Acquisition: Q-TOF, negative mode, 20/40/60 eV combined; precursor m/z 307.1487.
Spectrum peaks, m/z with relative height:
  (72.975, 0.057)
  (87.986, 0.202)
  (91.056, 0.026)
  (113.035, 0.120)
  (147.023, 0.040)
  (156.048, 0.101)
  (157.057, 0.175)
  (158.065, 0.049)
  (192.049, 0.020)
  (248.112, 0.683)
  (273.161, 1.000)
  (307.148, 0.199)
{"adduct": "[M-H]-", "formula": "C16H24N2O2S", "groups": "amide; thioether; benzene ring", "smiles": "CC(C)(C)C(Cc1ccccc1)NC(=O)CSCC(N)=O", "name": "2-[(carbamoylmethyl)sulfanyl]-N-(3,3-dimethyl-1-phenylbutan-2-yl)acetamide"}
